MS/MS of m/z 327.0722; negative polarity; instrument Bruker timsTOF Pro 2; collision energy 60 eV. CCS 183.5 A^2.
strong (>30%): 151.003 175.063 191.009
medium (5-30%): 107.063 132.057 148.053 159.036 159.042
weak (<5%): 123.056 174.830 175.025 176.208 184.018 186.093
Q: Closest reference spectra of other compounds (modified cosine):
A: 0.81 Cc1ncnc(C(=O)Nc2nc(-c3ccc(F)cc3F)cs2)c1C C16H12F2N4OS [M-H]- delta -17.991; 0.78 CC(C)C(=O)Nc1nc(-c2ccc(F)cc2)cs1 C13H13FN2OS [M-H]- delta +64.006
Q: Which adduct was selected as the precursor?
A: [M-H]-
Q: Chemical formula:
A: C16H13FN4OS
Q: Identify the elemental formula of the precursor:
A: C16H12FN4OS-
Q: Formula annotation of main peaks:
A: 191.009 C9H4FN2S-, 148.053 C7H6N3O-, 132.057 C7H6N3-, 123.056 C6H7N2O-
Q: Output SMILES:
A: Cc1cc(C(=O)Nc2nc(-c3cccc(F)c3)cs2)nc(C)n1
